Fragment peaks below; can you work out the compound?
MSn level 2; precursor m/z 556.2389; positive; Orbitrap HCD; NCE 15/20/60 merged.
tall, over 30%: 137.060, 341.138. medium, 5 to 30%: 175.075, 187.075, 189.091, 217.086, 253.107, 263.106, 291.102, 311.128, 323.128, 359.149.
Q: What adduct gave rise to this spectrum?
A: [M+NH4]+
Q: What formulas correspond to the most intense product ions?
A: 359.149 C20H23O6+, 341.138 C20H21O5+, 323.128 C20H19O4+, 187.075 C12H11O2+, 137.060 C8H9O2+
Q: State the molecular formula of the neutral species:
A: C26H34O12
Q: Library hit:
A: (+)-Cycloolivil glucoside
Q: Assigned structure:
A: COc1cc2c(cc1O)C(c1ccc(OC3OC(CO)C(O)C(O)C3O)c(OC)c1)C(CO)C(O)(CO)C2
Q: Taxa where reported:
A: Stereospermum cylindricum
